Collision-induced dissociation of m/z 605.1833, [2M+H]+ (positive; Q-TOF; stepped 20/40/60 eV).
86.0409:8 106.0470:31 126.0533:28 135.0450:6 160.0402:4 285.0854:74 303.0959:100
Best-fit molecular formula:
C13H13F3N2O3
Q: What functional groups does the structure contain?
carboxylic acid, urea, benzene ring, trifluoromethyl
Which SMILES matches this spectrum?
O=C(NCc1cccc(C(=O)O)c1)NC1CC1C(F)(F)F
